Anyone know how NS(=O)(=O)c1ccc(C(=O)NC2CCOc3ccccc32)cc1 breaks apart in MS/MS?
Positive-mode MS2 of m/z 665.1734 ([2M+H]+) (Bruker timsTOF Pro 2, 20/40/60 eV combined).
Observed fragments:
**Mid (5-30%)** 201.034, 105.071 [C8H9+]
**High (above 30% of base peak)** 133.065 [C9H9O+]
Collision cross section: 252.1
